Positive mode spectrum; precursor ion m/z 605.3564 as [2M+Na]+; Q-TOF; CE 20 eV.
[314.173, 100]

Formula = C17H25NO3
Fragments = 314.173 C17H25NNaO3+
